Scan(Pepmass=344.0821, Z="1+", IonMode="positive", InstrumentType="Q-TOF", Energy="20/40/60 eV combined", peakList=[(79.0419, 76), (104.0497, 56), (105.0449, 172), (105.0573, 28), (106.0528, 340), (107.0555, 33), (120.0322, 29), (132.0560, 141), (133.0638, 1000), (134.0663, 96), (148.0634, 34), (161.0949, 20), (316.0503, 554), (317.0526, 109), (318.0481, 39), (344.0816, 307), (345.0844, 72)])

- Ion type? [M+H]+
- MolecularFormula: C15H13N5O3S
- Precursor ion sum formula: C15H14N5O3S+
- Annotation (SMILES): o1nc(CC)c2cc(S(=O)(=O)Nc3ccc4cn[nH]c4c3)cnc12
